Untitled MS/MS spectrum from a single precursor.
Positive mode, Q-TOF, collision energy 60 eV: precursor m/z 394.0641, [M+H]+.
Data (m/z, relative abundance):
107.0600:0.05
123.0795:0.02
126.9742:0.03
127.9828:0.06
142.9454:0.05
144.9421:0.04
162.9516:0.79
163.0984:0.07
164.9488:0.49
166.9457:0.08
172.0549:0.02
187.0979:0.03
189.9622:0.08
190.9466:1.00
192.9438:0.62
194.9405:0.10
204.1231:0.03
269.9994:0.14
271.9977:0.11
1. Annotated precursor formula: C17H15Cl2FN5O+
2. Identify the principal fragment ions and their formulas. 269.9994 C11H7Cl2FN3+; 190.9466 C7H2Cl2FO+; 162.9516 C6H2Cl2F+
3. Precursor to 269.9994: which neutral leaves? C6H8N2O
4. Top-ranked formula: C17H14Cl2FN5O
5. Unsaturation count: 12
6. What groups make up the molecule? amide, benzene ring, pyrazole, pyrimidine, aryl fluoride, aryl chloride
7. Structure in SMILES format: Cc1cc(C)nc(-n2nc(C)cc2NC(=O)c2cc(F)c(Cl)cc2Cl)n1
